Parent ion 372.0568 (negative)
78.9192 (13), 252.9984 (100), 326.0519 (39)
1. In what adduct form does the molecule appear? [M+HCOO]-
2. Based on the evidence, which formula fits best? C13H18BrN3O2
3. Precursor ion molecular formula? C14H19BrN3O4-
4. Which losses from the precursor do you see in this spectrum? CH2O2 (formic acid from the adduct) to 326.0519
5. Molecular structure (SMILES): C(C(=O)NC)C1(O)CCCN(c2cncc(Br)c2)C1
6. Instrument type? Bruker timsTOF Pro 2
7. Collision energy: stepped 20/40/60 eV
8. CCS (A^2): 176.5
